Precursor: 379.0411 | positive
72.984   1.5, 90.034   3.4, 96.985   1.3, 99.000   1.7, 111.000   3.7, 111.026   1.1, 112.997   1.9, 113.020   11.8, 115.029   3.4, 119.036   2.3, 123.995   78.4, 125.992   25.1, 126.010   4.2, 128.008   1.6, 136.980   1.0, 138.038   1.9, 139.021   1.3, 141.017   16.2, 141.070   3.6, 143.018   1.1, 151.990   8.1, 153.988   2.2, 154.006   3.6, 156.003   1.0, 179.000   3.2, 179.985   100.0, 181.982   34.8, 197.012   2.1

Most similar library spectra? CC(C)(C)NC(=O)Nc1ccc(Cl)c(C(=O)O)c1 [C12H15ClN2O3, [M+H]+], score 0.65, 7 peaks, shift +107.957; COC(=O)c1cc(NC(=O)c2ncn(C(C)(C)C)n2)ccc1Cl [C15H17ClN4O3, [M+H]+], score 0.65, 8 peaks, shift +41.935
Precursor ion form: [M+H]+
Which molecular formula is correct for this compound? C16H9ClF2N4O3
Determine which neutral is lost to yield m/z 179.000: C8H6F2N2O2
Annotation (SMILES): NC(=O)c1ccc(NC(=O)c2noc(-c3cc(F)ccc3F)n2)cc1Cl
MS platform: Bruker timsTOF Pro 2
CE: 60 eV
CCS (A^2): 191.0
